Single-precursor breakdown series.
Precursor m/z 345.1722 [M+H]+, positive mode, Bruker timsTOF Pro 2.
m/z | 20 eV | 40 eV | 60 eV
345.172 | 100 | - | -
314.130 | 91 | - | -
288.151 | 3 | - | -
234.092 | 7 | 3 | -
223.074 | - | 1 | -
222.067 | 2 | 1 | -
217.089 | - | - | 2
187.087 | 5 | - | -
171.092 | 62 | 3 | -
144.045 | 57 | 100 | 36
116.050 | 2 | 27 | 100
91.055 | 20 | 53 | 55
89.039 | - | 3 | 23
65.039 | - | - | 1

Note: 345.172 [C21H21N4O+] is the top peak at low CE, replaced by 116.050 [C8H6N+] once the energy is high.
formula	C21H20N4O
smiles	CN(Cc1nccn1Cc1ccccc1)C(=O)c1cc2ccccn2c1
